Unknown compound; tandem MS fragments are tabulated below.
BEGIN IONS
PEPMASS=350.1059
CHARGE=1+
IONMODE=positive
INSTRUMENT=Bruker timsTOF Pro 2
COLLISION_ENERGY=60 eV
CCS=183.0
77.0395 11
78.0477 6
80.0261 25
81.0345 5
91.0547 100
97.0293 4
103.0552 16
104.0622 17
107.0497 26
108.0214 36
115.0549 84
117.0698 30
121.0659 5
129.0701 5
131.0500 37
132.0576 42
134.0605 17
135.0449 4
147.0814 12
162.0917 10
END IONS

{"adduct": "[M+H]+", "formula": "C17H19NO5S", "name": "5-(methanesulfonylmethyl)-N-[1-(4-methoxyphenyl)cyclopropyl]furan-2-carboxamide", "smiles": "COc1ccc(C2(NC(=O)c3ccc(CS(C)(=O)=O)o3)CC2)cc1"}
